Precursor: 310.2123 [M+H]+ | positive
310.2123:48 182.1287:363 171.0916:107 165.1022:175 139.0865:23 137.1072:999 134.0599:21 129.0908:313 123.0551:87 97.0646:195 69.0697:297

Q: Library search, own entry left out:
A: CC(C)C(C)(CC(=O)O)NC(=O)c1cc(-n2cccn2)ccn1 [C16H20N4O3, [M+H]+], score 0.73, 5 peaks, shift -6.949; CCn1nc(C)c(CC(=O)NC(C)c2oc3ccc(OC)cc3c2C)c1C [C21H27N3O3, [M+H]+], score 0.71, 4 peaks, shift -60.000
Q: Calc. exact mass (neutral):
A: 309.2052
Q: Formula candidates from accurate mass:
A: C16H27N3O3 (-0.7 ppm), C9H27N9OS (-2.9 ppm), C16H30ClF2N (+5.0 ppm); 8 CHNOPSFCl formulas within 5 ppm
Q: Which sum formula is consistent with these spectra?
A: C16H27N3O3
Q: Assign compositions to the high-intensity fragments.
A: 182.1287 C9H16N3O+; 137.1072 C8H13N2+; 129.0908 C7H13O2+
Q: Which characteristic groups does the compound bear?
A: ester; amide; methoxy; pyrazole
Q: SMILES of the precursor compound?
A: n1(CC)nc(C)c(CC(=O)NC(C)(C)CCC(=O)OC)c1C
Q: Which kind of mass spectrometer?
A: Orbitrap ID-X
Q: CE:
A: 30% (normalized)
